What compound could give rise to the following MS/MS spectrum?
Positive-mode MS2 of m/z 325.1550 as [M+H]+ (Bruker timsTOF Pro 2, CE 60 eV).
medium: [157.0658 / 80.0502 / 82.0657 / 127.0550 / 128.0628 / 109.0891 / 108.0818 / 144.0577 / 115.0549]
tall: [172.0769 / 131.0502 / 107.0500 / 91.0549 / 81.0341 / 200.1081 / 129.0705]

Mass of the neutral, [M+H]+ basis: 325.1550 - 1.0073 = 324.1477 Da
Mass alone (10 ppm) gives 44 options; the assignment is C19H20N2O3, error +1.0 ppm, RDBE 11.
Here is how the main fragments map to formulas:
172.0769 C11H10NO+, loss of C8H11NO2
131.0502 C9H7O+, loss of C10H14N2O2
107.0500 C7H7O+, loss of C12H14N2O2
91.0549 C7H7+, loss of C12H14N2O3; benzyl/tropylium
81.0341 C5H5O+, loss of C14H16N2O2
The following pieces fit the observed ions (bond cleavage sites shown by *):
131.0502 *C1(*)C=Cc2ccccc2O1
81.0341 *Cc1ccco1
The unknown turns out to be N-[(furan-2-yl)methyl]spiro[chromene-2,3'-piperidine]-1'-carboxamide; its formula is C19H20N2O3 and its SMILES is O=C(NCc1ccco1)N1CCCC2(C=Cc3ccccc3O2)C1.
